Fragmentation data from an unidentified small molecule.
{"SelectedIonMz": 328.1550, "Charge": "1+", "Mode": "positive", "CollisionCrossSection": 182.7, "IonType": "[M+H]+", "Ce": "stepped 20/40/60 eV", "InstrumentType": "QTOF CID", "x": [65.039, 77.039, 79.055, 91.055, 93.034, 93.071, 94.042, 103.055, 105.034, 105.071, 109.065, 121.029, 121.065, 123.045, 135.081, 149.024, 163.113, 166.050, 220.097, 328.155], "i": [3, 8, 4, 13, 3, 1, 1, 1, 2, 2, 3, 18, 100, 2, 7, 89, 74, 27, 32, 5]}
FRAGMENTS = 220.097 C12H14NO3+, 166.050 C8H8NO3+, 163.113 C11H15O+, 149.024 C8H5O3+, 121.029 C7H5O2+
DIAGNOSTIC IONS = 77.039 = phenyl
FORMULA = C19H21NO4
RDBE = 10
GROUPS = carboxylic acid, amide, methoxy, benzene ring
SMILES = COc1ccc(C(C)(C)CNC(=O)c2ccc(C(=O)O)cc2)cc1
